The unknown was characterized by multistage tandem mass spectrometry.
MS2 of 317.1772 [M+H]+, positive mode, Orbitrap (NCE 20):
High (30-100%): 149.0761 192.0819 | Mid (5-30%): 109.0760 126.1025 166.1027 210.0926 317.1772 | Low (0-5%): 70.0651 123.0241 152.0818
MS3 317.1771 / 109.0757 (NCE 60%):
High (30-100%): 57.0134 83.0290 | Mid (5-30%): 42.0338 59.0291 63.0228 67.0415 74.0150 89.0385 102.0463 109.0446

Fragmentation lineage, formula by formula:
C17H22FN4O+, minus C11H13FN2O gives C6H9N2+
1. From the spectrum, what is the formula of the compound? C17H21FN4O
2. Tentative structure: Cn1cc(CCNC(=O)N2CCCC2c2ccc(F)cc2)cn1
3. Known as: 2-(4-fluorophenyl)-N-[2-(1-methyl-1H-pyrazol-4-yl)ethyl]pyrrolidine-1-carboxamide
